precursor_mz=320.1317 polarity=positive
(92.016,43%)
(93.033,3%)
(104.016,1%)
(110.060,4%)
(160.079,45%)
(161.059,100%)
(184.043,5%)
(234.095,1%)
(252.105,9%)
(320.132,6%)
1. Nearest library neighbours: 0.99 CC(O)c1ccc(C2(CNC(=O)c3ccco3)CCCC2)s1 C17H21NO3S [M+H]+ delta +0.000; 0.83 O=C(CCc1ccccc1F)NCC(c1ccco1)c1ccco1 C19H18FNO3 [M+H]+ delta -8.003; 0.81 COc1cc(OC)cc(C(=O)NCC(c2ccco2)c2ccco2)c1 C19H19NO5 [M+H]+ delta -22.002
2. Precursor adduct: [M+H]+
3. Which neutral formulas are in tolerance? C17H21NO3S (+0.7 ppm), C12H22ClN5OS (+3.3 ppm), C18H14FN5 (+3.4 ppm), C8H22ClN5O6 (-4.5 ppm), C11H24Cl2FN3O2 (+4.6 ppm); 20 CHNOPSFCl formulas within 5 ppm
4. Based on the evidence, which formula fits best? C17H21NO3S
5. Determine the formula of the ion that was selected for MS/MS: C17H22NO3S+
6. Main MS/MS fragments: 252.105 C13H18NO2S+, 184.043 C8H10NO2S+, 161.059 C10H9O2+, 160.079 C7H14NOS+, 110.060 C6H8NO+, 93.033 C6H5O+, 92.016 C2H6NOS+
7. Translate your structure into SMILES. O=C(CSC1CCCC1)NCC(c1ccco1)c1ccco1
8. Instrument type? Orbitrap ID-X
9. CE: NCE 15
